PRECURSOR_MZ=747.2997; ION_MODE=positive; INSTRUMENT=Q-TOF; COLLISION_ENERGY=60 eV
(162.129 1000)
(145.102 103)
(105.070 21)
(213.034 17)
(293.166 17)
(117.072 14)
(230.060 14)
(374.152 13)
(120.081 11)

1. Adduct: [2M+H]+
2. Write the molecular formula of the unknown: C19H23N3O3S
3. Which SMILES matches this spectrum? Cc1ccccc1C1(CNC(=O)NCc2ccc(S(N)(=O)=O)cc2)CC1
